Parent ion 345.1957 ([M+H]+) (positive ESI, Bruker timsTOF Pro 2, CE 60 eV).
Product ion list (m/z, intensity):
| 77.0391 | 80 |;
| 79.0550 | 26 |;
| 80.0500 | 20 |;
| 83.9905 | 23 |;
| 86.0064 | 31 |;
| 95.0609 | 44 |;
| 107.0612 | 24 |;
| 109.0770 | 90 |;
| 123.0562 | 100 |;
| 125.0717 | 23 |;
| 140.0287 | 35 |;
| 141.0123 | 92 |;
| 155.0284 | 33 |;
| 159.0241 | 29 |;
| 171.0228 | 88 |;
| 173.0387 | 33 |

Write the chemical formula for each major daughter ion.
155.0284 C6H7N2OS+; 141.0123 C5H5N2OS+; 109.0770 C6H9N2+; 107.0612 C6H7N2+; 95.0609 C5H7N2+; 80.0500 C5H6N+
Write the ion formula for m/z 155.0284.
C6H7N2OS+
For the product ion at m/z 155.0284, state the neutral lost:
C9H22N2O2
Which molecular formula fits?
C15H28N4O3S
Contained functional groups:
amide; sulfonamide; pyrazole
Proposed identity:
N-tert-butyl-2-[4-(diethylsulfamoyl)-3,5-dimethyl-1H-pyrazol-1-yl]acetamide
Predicted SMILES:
CCN(CC)S(=O)(=O)c1c(C)nn(CC(=O)NC(C)(C)C)c1C
